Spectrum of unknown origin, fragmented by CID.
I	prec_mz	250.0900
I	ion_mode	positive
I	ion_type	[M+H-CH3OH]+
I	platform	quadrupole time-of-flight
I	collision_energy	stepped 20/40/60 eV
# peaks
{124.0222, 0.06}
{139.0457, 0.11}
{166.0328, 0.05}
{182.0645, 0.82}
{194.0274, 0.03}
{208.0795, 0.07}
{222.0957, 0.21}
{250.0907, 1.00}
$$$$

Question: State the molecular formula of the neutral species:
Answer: C14H19NO3S
Question: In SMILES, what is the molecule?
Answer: N(C(=O)C1CC1)c1sc(C(C)(C)C)cc1C(=O)OC
Question: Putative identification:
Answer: methyl 5-tert-butyl-2-cyclopropaneamidothiophene-3-carboxylate
